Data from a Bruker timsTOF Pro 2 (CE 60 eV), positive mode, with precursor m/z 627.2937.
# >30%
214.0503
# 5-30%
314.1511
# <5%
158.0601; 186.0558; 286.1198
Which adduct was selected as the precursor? [2M+H]+
Formula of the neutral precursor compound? C17H19N3O3
Top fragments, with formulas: 314.1511 C17H20N3O3+, 214.0503 C12H8NO3+
Any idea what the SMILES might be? CN(C(=O)c1cccc(NC(=O)c2ccco2)c1)C1CCNC1
